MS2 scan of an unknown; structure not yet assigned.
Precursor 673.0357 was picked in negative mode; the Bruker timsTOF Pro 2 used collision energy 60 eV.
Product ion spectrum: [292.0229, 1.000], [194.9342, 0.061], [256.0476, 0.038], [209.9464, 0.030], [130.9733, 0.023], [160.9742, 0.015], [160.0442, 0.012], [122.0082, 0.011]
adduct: [2M-H]-
neutral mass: 337.0209
precursor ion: C24H31Cl2N2O8S4-
fragments: 256.0476 C11H14NO2S2-
formula: C12H16ClNO4S2
rdbe: 5
groups: carboxylic acid; sulfonamide; pyrrolidine; thiophene; aryl chloride
smiles: CCC1C(C(=O)O)CCN1S(=O)(=O)c1cc(C)c(Cl)s1
